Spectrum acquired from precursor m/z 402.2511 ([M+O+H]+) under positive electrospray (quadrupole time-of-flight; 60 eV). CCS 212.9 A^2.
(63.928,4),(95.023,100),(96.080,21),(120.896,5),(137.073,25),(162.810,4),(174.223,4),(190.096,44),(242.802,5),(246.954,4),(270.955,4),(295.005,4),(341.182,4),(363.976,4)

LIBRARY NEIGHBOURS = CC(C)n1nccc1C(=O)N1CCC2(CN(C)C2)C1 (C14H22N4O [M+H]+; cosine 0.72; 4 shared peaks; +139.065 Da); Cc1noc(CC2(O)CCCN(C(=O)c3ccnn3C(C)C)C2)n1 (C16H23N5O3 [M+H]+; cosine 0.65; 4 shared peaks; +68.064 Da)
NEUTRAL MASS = 385.2478
FORMULA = C21H31N5O2
PRECURSOR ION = C21H32N5O3+
FRAGMENTS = 190.096 C10H12N3O+, 96.080 C6H10N+, 95.023 C4H3N2O+
SMILES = CCCn1nccc1C(=O)N1CC2(CCOCC2)C1c1cnn(C(C)(C)C)c1
NAME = 1-(1-tert-butyl-1H-pyrazol-4-yl)-2-(1-propyl-1H-pyrazole-5-carbonyl)-7-oxa-2-azaspiro[3.5]nonane
